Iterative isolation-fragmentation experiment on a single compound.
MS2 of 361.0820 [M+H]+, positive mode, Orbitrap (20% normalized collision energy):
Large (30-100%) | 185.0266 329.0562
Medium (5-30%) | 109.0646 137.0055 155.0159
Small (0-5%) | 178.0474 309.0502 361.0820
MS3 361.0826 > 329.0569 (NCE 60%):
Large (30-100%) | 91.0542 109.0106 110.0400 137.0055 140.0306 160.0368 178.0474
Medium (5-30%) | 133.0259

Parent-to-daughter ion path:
C15H16F3N2O3S+ -(CH4O)-> C14H12F3N2O2S+
FORMULA: C15H15F3N2O3S
SMILES: c1cc(CNS(=O)(=O)c2ccccc2COC)nc(C(F)(F)F)c1
